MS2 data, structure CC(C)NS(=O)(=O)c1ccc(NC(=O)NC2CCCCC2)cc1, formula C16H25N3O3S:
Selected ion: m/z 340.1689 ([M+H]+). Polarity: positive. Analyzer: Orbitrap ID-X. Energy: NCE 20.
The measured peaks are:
small (up to 5%) | 215.085 [C9H15N2O2S+]	298.122 [C13H20N3O3S+]
medium (5 to 30%) | 156.011 [C6H6NO2S+]	199.017 [C7H7N2O3S+]	216.044 [C7H10N3O3S+]	258.091 [C10H16N3O3S+]	281.096 [C13H17N2O3S+]
large (over 30%) | 340.168 [C16H26N3O3S+]
